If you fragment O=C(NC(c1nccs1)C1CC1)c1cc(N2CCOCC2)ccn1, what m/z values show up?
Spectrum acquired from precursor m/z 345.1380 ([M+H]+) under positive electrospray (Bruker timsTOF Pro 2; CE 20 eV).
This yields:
345.1387:56 (C17H21N4O2S+)
260.1400:3 (C14H18N3O2+)
208.1084:7 (C10H14N3O2+)
140.0338:5
138.0379:100 (C7H8NS+)
136.0221:6 (C7H6NS+)
Collision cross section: 184.7
